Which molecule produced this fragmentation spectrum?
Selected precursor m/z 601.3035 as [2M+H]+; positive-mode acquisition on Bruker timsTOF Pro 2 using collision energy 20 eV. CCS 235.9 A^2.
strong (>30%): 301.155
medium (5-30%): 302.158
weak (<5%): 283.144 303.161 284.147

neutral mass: 300.1474
precursor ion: C34H41N4O6+
formula: C17H20N2O3
groups: amide; lactam; benzene ring; furan
smiles: Cc1cc2occ(C(=O)NCC3CCCC(=O)N3)c2cc1C
name: 5,6-dimethyl-N-{[(2R)-6-oxopiperidin-2-yl]methyl}-1-benzofuran-3-carboxamide
